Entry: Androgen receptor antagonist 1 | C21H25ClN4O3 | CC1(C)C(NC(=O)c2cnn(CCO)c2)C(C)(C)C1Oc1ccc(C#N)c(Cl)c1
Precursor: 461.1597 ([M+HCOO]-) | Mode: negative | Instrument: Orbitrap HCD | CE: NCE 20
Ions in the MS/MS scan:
over 30%: 151.9907 [C7H3ClNO-]
5 to 30%: 415.1550 [C21H24ClN4O3-]
up to 5%: 44.9978
